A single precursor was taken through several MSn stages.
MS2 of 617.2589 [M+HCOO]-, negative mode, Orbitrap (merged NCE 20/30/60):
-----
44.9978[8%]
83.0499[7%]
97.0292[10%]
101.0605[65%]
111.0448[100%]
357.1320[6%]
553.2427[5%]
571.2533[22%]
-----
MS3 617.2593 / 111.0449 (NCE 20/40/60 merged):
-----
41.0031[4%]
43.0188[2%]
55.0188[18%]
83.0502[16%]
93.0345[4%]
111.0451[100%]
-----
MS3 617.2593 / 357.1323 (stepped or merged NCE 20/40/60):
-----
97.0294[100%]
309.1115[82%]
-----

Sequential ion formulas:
C32H41O12-, minus C26H34O10 gives C6H7O2-
C32H41O12-, minus C12H20O6 gives C20H21O6-
What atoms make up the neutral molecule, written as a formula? C31H40O10. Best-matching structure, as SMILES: CCC(C)C(=O)OC1CC(O)C23C4OCC5(C(O)CC2C1(C)C(O)O4)C3C(=O)CC1(C)C(c2ccoc2)CC2OC215.
